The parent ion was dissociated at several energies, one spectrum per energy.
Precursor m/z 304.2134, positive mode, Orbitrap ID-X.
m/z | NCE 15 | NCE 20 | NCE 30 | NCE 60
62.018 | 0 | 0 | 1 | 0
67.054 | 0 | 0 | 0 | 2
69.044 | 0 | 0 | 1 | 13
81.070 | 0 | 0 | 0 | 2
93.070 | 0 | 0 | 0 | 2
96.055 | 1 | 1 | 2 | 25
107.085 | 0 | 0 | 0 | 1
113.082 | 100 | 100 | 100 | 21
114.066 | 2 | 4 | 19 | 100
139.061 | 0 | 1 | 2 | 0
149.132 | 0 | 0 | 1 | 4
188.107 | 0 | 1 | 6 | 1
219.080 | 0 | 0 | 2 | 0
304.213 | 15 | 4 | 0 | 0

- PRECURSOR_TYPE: [M+H]+
- What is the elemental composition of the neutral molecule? C16H25N5O
- Canonical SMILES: Cn1cnc(CNC(=O)NCC2C3CC4CC(C3)CC2C4)n1
